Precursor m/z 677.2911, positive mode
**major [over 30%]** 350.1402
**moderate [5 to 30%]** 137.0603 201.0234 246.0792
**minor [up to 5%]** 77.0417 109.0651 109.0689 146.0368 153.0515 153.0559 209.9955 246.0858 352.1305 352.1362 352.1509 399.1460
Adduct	[2M+Na]+
Neutral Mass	327.1504
Formula	C16H25NO4S
Fragments	350.1402 C16H25NNaO4S+, 246.0792 C10H16NO4S+, 137.0603 C8H9O2+, 109.0651 C7H9O+
Groups	methoxy, sulfonamide, benzene ring
Smiles	CCN(C1CCCCC1)S(=O)(=O)c1cc(OC)ccc1OC
Instrument	Bruker timsTOF Pro 2
Collision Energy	60 eV
Ccs	261.9
